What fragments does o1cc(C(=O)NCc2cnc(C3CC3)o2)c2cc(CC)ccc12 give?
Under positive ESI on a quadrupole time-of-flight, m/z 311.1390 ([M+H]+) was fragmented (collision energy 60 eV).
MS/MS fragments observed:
# ++, 5-30%
102.047 [C8H6+],117.071 [C9H9+],144.046 [C9H6NO+],158.038 [C10H6O2+],172.077 [C11H10NO+]
# +++, 30-100%
91.055 [C7H7+],115.055 [C9H7+],130.042 [C9H6O+],173.061 [C11H9O2+]
